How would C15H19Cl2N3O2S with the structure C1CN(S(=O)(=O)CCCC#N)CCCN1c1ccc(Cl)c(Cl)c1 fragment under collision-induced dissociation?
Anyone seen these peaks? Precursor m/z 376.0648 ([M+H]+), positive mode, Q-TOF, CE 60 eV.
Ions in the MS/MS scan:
68.0496:22 141.0344:33 166.0421:23 167.0497:12 171.9721:12 186.9957:27 188.0035:43 188.9974:22 202.0195:100 214.0192:13
